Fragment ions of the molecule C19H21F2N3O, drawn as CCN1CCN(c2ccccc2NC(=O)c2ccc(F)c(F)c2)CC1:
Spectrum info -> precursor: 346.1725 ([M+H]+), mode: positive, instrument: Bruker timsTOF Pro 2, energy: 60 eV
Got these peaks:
DOMINANT, over 30% at m/z 113.020, 141.015.
INTERMEDIATE, 5 to 30% at m/z 119.061, 127.036, 133.077, 141.027, 243.073, 257.090.
MINOR, up to 5% at m/z 129.046, 131.061, 145.077, 157.077, 160.088, 172.087, 242.067, 255.073.
